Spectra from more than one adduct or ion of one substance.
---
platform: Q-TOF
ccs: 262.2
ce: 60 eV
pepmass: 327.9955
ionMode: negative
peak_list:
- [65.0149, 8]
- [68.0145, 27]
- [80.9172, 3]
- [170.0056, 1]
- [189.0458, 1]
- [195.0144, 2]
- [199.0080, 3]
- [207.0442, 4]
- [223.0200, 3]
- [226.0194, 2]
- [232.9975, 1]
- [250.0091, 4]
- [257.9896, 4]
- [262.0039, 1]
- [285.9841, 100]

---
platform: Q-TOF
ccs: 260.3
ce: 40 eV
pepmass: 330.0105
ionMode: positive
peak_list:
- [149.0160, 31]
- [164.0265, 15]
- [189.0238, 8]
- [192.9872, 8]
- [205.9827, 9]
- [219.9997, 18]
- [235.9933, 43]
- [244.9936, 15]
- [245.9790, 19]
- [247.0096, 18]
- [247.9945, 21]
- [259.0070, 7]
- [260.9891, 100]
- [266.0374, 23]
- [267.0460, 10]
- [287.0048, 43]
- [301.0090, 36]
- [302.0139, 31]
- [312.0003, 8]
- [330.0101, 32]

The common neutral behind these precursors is 329.0028 from 327.9955 as [M-H]-, 329.0032 from 330.0105 as [M+H]+.
FORMULA: C15H8ClN3O2S
FRAGMENTS: from the [M+H]+ precursor, 302.0139 C14H9ClN3OS+; 301.0090 C14H8ClN3OS+; 266.0374 C14H8N3OS+; 260.9891 C12H6ClN2OS+; 245.9790 C12H5ClNOS+
SMILES: c1(-c2ccccc2Cl)cc2nc(-c3ccon3)[nH]c(=O)c2s1
